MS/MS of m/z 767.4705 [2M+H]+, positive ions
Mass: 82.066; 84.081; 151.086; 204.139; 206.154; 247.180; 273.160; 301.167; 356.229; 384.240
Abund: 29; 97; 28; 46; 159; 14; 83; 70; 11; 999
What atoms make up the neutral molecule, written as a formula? C21H29N5O2. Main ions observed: 384.240 C21H30N5O2+, 301.167 C16H21N4O2+, 206.154 C13H20NO+, 204.139 C13H18NO+, 84.081 C5H10N+. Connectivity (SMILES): COc1ccccc1CC1CCN(C(=O)c2cn(C3CCNCC3)nn2)CC1. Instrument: Bruker timsTOF Pro 2. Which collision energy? 20/40/60 eV combined. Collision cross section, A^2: 292.3.
